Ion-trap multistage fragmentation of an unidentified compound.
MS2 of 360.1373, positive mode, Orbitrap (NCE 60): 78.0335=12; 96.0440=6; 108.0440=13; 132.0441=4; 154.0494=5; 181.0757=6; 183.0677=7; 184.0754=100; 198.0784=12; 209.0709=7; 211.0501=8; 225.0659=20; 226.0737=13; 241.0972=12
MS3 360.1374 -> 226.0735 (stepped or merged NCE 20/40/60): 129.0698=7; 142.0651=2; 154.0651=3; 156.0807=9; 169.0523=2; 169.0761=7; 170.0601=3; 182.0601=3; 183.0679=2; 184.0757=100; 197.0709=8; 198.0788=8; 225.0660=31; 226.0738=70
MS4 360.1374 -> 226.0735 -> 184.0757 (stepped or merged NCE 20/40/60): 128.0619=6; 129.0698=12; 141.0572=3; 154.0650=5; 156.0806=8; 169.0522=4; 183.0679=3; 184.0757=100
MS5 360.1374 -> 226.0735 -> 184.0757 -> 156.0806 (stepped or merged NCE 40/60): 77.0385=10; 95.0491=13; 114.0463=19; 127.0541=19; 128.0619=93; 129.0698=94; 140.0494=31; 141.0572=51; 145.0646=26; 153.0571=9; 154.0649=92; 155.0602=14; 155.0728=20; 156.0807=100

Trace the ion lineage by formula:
C18H22N3O3S+ -(C5H12NOS)-> C13H10N2O2+ -(CNO)-> C12H10NO+ -(CO)-> C11H10N+
Adduct: [M+H]+
Formula: C18H21N3O3S
Smiles: C1CCS(=O)(=NCc2cccc(NC(=O)c3ncccc3OC)c2)C1
